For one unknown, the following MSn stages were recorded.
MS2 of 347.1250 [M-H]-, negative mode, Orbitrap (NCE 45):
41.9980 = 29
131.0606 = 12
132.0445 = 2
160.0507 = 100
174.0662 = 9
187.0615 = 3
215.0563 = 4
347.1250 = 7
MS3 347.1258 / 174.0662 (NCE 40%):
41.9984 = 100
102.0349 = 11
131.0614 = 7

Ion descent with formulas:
C18H15N6O2-, minus C9H7N3O gives C9H8N3O-
{"formula": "C18H16N6O2", "smiles": "Cn1nc(C(=O)N2CCc3nc4cc[nH]n4c(=O)c3C2)c2ccccc21", "name": "7-[(1-methyl-1H-indazol-3-yl)carbonyl]-5,6,7,8-tetrahydropyrazolo[1,5-a]pyrido[4,3-d]pyrimidin-9(1H)-one"}
